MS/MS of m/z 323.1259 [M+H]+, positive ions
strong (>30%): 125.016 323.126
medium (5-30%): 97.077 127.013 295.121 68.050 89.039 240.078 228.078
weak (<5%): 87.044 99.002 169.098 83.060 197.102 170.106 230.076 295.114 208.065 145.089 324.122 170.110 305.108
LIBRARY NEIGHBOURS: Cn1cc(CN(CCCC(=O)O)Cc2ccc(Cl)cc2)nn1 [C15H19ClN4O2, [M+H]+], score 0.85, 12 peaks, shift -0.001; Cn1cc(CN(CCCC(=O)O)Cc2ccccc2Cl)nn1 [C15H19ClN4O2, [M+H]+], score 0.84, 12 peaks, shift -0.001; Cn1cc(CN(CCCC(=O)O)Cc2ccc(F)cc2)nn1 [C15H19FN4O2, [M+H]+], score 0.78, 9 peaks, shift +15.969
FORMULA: C15H19ClN4O2
FRAGMENTS: 240.078 C12H15ClNO2+, 228.078 C11H15ClNO2+, 197.102 C8H13N4O2+, 125.016 C7H6Cl+, 89.039 C7H5+, 87.044 C4H7O2+, 68.050 C4H6N+
SMILES: C(=O)(O)CCCN(Cc1cccc(Cl)c1)Cc1cn(C)nn1
INSTRUMENT: Bruker timsTOF Pro 2
COLLISION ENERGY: stepped 20/40/60 eV
CCS: 171.6
